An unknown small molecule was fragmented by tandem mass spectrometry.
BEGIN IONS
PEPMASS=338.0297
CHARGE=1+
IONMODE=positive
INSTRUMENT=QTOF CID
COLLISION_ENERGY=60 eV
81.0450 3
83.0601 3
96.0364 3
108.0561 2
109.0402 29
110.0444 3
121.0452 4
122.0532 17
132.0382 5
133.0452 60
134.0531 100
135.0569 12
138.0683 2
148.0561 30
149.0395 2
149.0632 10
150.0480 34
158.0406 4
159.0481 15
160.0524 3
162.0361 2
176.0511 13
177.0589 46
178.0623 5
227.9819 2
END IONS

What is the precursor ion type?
[M+H]+
What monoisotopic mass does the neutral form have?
337.0226
Assign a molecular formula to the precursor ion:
C14H14BrFN3O+
Label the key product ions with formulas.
177.0589 C10H8FNO+, 134.0531 C9H7F+, 133.0452 C9H6F+
Which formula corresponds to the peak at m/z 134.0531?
C9H7F+
Neutral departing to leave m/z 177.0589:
C4H6BrN2
What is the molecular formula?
C14H13BrFN3O
Ring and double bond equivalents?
9
Which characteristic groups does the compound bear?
amide, benzene ring, pyrazole, aryl fluoride, aryl bromide
Top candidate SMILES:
Cn1nccc1C(=O)N1CCc2c(Br)ccc(F)c2C1
